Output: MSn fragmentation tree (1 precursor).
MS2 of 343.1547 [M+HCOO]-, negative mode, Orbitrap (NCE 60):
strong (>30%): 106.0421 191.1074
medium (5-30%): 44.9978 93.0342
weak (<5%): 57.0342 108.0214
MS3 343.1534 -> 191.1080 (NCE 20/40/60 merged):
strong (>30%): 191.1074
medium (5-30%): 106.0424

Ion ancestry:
C20H23O5- -(C8H8O3)-> C12H15O2-
Q: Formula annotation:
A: C19H22O3
Q: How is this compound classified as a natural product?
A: Shikimates and Phenylpropanoids > Diarylheptanoids
Q: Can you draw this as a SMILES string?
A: O=C(CCCCc1ccc(O)cc1)CCc1ccc(O)cc1
Q: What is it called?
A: Acerogenin G
